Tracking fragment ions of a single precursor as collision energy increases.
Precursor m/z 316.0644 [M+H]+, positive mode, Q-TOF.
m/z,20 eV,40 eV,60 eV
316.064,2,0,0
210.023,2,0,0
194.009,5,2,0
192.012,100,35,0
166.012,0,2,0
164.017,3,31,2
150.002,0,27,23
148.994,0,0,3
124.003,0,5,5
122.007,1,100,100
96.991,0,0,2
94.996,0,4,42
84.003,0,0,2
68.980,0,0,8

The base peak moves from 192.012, C9H6NO2S+, at the lowest energy to 122.007, C6H4NS+, at the highest.
Annotate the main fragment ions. 192.012 C9H6NO2S+, 164.017 C8H6NOS+, 150.002 C7H4NOS+, 122.007 C6H4NS+. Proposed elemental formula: C16H13NO4S. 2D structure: COc1ccc(OC(=O)c2nc(-c3cccs3)oc2C)cc1.
